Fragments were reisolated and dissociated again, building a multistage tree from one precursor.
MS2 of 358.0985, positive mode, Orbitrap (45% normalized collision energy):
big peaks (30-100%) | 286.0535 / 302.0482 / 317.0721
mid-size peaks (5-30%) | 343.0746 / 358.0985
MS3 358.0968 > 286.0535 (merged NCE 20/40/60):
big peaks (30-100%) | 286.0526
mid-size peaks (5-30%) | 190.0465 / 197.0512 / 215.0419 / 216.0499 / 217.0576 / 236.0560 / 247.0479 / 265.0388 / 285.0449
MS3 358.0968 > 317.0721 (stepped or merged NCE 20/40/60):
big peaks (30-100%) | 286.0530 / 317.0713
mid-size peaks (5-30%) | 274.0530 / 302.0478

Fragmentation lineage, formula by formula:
C16H13F5N3O+ -(C2H3N)-> C14H10F5N2O+
adduct	[M+H]+
formula	C16H12F5N3O
smiles	COc1ccc(-c2c(C)nn3c(C(F)(F)F)cc(C)nc23)c(F)c1F
